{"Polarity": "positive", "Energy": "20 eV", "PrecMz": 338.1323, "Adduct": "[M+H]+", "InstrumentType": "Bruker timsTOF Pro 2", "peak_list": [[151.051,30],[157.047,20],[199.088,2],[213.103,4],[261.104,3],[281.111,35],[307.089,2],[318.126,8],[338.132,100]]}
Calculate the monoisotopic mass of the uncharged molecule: 337.1238
The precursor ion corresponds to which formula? C16H18F2N3O3+
Key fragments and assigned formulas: 318.126 C16H17FN3O3+, 157.047 C8H7F2O+, 151.051 C7H7N2O2+
Peak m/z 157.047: C8H7F2O+
From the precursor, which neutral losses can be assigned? FH (hydrogen fluoride) to 318.126
Formula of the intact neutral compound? C16H17F2N3O3
RDB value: 9
What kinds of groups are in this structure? amide, benzene ring, imidazole
Structure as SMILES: CN(Cc1cccc(OC(F)F)c1)C(=O)c1cn2c(n1)COCC2
